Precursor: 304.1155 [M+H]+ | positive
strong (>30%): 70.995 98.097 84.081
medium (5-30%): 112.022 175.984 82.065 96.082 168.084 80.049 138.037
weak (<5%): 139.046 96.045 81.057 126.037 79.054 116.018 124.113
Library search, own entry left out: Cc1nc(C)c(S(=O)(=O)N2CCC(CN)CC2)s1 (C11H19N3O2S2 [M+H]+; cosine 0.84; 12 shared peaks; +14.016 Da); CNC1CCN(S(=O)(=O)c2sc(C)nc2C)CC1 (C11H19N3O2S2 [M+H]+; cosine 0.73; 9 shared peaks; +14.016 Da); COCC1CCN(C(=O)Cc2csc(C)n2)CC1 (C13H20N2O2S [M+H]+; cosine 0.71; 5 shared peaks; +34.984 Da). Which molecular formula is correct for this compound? C12H21N3O2S2. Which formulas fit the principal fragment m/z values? 112.022 C5H6NS+, 98.097 C6H12N+, 84.081 C5H10N+. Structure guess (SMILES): CNCC1CCN(S(=O)(=O)c2sc(C)nc2C)CC1. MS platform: Bruker timsTOF Pro 2. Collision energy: 60 eV. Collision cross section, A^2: 167.6.
